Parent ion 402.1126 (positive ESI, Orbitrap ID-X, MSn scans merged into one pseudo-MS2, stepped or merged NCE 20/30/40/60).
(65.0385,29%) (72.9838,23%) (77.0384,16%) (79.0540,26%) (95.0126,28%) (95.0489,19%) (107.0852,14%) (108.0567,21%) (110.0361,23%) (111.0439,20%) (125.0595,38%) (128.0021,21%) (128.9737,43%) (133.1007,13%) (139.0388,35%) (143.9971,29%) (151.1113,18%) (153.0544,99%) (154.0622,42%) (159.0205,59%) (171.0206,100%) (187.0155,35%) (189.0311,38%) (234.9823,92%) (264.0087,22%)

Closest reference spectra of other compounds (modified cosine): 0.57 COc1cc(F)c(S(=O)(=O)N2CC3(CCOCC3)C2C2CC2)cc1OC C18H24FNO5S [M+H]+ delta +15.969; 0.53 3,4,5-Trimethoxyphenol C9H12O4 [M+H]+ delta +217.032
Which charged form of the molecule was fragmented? [M+H]+
Neutral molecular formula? C18H24ClNO5S
Report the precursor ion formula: C18H25ClNO5S+
Which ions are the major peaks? 234.9823 C8H8ClO4S+, 171.0206 C8H8ClO2+, 159.0205 C7H8ClO2+
What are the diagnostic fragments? 77.0384 = phenyl
Q: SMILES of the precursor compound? COc1cc(Cl)c(S(=O)(=O)N2CC3(CCOCC3)C2C2CC2)cc1OC
